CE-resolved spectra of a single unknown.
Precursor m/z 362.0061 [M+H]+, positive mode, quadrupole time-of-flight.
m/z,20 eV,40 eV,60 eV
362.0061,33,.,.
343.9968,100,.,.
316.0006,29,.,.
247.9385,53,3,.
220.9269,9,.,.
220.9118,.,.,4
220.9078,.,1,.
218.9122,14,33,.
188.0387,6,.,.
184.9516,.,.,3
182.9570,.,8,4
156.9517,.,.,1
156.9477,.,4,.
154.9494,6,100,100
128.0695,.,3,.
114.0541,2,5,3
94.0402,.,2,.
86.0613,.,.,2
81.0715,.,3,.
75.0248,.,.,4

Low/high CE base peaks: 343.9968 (C13H15BrNO3S+) / 154.9494 (C6H4Br+).
Question: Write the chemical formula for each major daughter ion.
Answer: 343.9968 C13H15BrNO3S+; 316.0006 C12H15BrNO2S+; 247.9385 C7H7BrNO2S+; 218.9122 C6H4BrO2S+; 154.9494 C6H4Br+
Question: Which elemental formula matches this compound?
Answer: C13H16BrNO4S
Question: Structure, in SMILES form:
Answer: CCC1C(C(=O)O)CCN1S(=O)(=O)c1ccccc1Br
